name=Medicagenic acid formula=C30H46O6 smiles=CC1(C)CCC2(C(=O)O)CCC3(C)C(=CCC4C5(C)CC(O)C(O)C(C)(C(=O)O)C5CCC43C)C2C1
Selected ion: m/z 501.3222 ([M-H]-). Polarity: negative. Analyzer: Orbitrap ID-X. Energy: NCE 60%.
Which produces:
BEGIN PEAKS
501.324 : 15%
483.312 : 55%
465.303 : 8%
455.315 : 23%
439.322 : 71%
437.306 : 76%
425.306 : 100%
421.311 : 37%
409.275 : 63%
405.280 : 7%
75.008 : 57%
END PEAKS
